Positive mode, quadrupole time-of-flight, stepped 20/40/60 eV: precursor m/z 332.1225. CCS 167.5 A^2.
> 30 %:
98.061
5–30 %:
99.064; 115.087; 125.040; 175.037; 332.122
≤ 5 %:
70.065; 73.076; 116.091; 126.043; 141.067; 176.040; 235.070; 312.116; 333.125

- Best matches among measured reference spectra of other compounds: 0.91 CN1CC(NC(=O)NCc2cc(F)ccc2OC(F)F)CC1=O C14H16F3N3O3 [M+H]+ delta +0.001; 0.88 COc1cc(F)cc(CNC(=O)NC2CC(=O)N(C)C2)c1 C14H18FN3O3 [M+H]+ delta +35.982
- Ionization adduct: [M+H]+
- MONOISOTOPIC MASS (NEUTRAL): 331.1144
- Formulas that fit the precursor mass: C14H16F3N3O3 (+2.6 ppm), C11H20F3N3O3S (-7.6 ppm), C9H19F2N5O4S (+8.0 ppm); 59 CHNOPSFCl formulas within 10 ppm
- Molecular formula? C14H16F3N3O3
- DBE: 7
- Structure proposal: CN1CC(NC(=O)NCc2ccc(OC(F)F)c(F)c2)CC1=O
